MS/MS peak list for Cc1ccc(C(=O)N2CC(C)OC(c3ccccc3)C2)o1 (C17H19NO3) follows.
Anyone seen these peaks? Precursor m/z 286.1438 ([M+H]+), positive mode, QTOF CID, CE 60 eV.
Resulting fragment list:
77.0390 (6),
91.0547 (10),
103.0549 (3),
109.0289 (100),
115.0552 (3),
118.0649 (2),
128.0624 (5),
130.0658 (5),
141.0693 (2),
152.0628 (4)
CCS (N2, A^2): 169.4
